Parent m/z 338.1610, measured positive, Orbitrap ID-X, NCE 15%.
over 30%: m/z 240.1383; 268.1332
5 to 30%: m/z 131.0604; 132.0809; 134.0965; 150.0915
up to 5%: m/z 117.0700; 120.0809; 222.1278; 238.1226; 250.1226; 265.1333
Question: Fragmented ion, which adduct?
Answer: [M+H]+
Question: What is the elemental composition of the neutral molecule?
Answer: C18H19N5O2
Question: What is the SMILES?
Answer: O=C(NC(CO)Cc1ccccc1)C(c1ccccc1)n1cnnn1
